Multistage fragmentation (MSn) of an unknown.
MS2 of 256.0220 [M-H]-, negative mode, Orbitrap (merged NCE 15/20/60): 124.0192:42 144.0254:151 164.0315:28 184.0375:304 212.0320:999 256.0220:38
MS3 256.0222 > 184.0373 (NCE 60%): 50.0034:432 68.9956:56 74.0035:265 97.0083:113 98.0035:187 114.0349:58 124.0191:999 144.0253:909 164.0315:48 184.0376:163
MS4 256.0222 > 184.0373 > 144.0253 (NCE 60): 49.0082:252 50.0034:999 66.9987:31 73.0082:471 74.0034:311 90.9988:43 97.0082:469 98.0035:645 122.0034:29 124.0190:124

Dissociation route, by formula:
C11H5F3NO3- -(C2O3)-> C9H5F3N- -(F2H2)-> C9H3FN-
Formula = C11H6F3NO3
Smiles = c1c(-c2ocnc2C(=O)O)cccc1C(F)(F)F
